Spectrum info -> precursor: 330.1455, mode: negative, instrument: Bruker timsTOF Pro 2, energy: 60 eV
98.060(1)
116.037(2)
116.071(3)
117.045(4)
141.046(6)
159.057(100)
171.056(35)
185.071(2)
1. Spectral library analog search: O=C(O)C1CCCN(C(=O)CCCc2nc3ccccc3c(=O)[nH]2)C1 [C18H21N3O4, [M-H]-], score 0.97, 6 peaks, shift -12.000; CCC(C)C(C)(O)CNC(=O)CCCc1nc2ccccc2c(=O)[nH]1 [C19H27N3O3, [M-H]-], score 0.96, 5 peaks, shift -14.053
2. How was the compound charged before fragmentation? [M-H]-
3. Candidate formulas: C17H21N3O4 (-1.3 ppm), C10H21N9O2S (-3.4 ppm), C15H20F3N3O2 (+6.1 ppm), C15H26NO5P (-6.3 ppm); 45 CHNOPSFCl formulas within 10 ppm
4. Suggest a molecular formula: C17H21N3O4
5. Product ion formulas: 171.056 C10H7N2O-; 159.057 C9H7N2O-; 141.046 C9H5N2-; 117.045 C7H5N2-; 116.071 C5H10NO2-
6. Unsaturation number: 9
7. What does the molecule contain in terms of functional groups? carboxylic acid, amide, benzene ring, pyrimidine
8. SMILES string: CC(CCC(=O)O)NC(=O)CCCc1nc2ccccc2c(=O)[nH]1
9. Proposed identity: 4-[4-(4-oxo-3,4-dihydroquinazolin-2-yl)butanamido]pentanoic acid
